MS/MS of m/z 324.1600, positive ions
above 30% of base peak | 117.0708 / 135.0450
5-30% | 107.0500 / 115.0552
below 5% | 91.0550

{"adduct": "[M+H]+", "candidate_formulas": "C20H21NO3 (+1.8 ppm), C12H22F5NO3 (+2.3 ppm), C18H18FN5 (-5.9 ppm), C15H30ClNS2 (+5.9 ppm), C13H26FN3OS2 (+8.0 ppm); 32 CHNOPSFCl formulas within 10 ppm", "formula": "C20H21NO3", "fragments": "135.0450 C8H7O2+; 117.0708 C9H9+; 115.0552 C9H7+; 107.0500 C7H7O+; 91.0550 C7H7+", "diagnostic_ions": "91.0550 = benzyl/tropylium", "groups": "carboxylic acid; amide; benzene ring", "smiles": "c12ccccc1CCC2CC(=O)N(C)Cc1ccc(C(=O)O)cc1", "instrument": "Bruker timsTOF Pro 2", "collision_energy": "40 eV", "ccs": "179.8"}
